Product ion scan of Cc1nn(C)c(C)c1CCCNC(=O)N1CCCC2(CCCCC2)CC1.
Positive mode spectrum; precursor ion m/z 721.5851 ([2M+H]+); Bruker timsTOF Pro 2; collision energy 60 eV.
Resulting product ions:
peaks <- data.frame(m_z = c(109.101, 152.105, 165.129, 168.175, 177.128, 194.129, 194.155, 361.297),
  intensity = c(7, 3, 5, 25, 5, 17, 100, 95))
